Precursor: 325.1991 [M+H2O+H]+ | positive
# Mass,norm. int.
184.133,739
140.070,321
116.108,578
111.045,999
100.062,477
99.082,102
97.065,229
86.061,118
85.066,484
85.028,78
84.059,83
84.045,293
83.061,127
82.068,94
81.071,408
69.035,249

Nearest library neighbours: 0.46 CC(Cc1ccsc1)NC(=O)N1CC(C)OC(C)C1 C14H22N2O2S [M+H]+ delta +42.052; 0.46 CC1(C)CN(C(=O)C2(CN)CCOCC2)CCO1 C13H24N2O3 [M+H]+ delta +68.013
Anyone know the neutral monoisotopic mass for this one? 306.1804
Anyone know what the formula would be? C14H22N6O2
Connectivity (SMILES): CC1=C(C(=O)NCC2CCCOC2)C(C)n2nnnc2N1C
Instrument: Bruker timsTOF Pro 2
Collision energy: 40 eV
Collision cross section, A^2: 174.5
